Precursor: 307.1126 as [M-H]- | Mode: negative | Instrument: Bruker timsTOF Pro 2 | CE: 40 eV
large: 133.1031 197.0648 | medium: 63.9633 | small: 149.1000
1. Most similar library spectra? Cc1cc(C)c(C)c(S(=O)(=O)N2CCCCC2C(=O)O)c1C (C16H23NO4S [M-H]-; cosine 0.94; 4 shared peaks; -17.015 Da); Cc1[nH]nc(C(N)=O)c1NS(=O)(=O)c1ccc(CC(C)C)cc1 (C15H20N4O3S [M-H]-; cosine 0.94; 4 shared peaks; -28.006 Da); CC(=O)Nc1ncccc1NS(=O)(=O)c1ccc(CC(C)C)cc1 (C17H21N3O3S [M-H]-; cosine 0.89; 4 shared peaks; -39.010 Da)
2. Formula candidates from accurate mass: C15H20N2O3S (+1.3 ppm), C10H20F4N2O2S (+5.6 ppm), C9H20ClF3N4O2 (-9.1 ppm); 42 CHNOPSFCl formulas within 10 ppm
3. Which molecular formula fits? C15H20N2O3S
4. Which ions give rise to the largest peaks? 197.0648 C10H13O2S-, 133.1031 C10H13-, 63.9633 O2S-
5. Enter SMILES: Cc1cc(C)c(C)c(S(=O)(=O)Nc2c(C)noc2C)c1C
